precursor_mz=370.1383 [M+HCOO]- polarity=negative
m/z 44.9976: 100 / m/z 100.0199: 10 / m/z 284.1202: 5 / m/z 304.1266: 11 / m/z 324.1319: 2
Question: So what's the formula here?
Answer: C16H18F3N3O
Question: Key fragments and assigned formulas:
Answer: 304.1266 C16H16F2N3O-; 284.1202 C16H15FN3O-; 100.0199 C4H3FNO-
Question: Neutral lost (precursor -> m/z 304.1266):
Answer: CH3FO2
Question: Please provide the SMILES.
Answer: C(CNC(=O)CCC(F)(F)F)c1ccc(-c2ccnn2C)cc1
Question: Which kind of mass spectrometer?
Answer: Orbitrap ID-X
Question: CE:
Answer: NCE 20%
